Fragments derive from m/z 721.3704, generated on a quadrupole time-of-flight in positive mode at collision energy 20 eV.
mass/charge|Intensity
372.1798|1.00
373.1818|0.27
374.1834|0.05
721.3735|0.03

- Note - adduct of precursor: [2M+Na]+
- What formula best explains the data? C20H23N5O
- Major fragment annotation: 372.1798 C20H23N5NaO+
